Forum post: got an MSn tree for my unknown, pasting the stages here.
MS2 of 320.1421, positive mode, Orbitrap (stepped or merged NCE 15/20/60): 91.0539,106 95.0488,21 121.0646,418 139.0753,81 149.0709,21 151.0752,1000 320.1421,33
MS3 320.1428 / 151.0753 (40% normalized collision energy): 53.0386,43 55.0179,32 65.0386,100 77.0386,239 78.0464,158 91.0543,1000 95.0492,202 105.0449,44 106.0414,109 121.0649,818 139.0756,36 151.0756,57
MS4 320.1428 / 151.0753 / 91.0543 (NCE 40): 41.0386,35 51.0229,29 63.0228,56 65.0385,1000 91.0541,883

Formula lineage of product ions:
C16H22N3O2S+, minus C7H11N3S gives C9H11O2+, minus C2H4O2 gives C7H7+
Precursor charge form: [M+H]+. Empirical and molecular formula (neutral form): C16H21N3O2S. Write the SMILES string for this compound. COc1ccc(CNCCCSc2ncccn2)c(OC)c1.
